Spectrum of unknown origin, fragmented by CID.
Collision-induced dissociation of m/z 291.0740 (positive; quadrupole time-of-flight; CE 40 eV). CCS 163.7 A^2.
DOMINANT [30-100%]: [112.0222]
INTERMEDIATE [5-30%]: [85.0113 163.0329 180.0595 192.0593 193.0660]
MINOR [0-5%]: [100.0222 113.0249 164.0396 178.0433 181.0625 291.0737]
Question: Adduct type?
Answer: [M+H]+
Question: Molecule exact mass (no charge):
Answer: 290.0660
Question: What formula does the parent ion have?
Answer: C13H15N4S2+
Question: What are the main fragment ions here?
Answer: 192.0593 C9H10N3S+; 180.0595 C8H10N3S+; 112.0222 C5H6NS+
Question: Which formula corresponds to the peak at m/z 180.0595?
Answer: C8H10N3S+
Question: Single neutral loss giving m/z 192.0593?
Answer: C4H5NS
Question: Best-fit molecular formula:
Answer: C13H14N4S2
Question: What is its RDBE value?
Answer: 9
Question: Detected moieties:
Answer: aniline nitrogen; thiophene; thiazole; pyrimidine
Question: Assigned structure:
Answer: Cc1sc2ncnc(NCCc3cscn3)c2c1C
